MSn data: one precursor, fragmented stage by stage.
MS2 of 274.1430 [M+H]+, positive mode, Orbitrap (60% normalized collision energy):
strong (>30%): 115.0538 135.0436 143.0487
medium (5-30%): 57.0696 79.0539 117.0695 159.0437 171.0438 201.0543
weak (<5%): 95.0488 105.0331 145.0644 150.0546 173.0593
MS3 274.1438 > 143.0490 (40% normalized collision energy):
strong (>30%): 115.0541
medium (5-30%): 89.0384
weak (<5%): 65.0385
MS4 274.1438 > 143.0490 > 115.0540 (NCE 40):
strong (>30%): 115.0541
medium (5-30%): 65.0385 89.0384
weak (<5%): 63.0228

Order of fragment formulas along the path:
C16H20NO3+ -(C6H13NO2)-> C10H7O+ -(CO)-> C9H7+
{"formula": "C16H19NO3", "np_class": "Shikimates and Phenylpropanoids > Phenylpropanoids (C6-C3)", "smiles": "CC(C)CNC(=O)C=CC=Cc1ccc2c(c1)OCO2", "name": "Piperlonguminine", "main_genus": "Piper"}
